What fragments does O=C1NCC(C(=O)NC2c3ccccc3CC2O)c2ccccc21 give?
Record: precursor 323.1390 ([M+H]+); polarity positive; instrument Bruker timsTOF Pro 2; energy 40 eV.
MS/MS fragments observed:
162.0558 (60, C9H8NO2+), 146.0583 (21), 145.0300 (19, C9H5O2+), 134.0604 (66, C8H8NO+), 133.0652 (100, C9H9O+), 115.0538 (20, C9H7+), 105.0701 (25, C8H9+), 91.0550 (18, C7H7+)
CCS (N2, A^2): 172.9
